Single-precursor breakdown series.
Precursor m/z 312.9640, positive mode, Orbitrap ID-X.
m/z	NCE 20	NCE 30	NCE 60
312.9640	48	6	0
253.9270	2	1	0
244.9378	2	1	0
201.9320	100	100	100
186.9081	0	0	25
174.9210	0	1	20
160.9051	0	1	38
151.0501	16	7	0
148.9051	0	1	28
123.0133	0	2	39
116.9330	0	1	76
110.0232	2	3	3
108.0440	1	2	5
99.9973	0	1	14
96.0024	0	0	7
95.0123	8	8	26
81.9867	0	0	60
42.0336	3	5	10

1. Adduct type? [M+H]+
2. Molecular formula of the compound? C11H9BrN2O2S
3. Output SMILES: CC(=NNC(=O)c1ccco1)c1ccc(Br)s1
